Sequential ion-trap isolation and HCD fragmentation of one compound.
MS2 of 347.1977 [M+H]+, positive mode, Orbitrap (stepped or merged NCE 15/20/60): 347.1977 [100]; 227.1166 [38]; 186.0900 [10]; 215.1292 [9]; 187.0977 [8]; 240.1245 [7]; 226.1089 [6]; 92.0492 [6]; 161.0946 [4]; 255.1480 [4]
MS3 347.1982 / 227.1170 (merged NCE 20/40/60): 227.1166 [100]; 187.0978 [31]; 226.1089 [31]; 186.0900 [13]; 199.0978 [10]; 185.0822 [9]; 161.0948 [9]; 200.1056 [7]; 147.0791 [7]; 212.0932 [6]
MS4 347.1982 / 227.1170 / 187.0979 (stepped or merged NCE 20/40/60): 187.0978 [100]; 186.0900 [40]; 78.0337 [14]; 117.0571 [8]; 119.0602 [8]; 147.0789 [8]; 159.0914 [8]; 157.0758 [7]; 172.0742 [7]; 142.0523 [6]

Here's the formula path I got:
C20H23N6+, minus C8H10N gives C12H13N5+, minus C2H2N gives C10H11N4+
Formula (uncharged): C20H22N6
Any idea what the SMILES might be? CCCc1cc(NCc2cccnc2)n2nc3nc(C)cc(C)c3c2n1
